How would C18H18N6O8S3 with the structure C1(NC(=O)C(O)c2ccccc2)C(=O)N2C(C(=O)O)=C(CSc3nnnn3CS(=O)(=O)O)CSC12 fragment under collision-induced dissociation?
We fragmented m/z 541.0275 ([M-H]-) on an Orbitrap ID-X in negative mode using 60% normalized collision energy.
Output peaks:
strong (>30%): 72.9860 79.9567 80.9646
medium (5-30%): 69.0089 73.9700 102.9965 132.9707 135.9814 194.9642
weak (<5%): 41.9981 57.9751
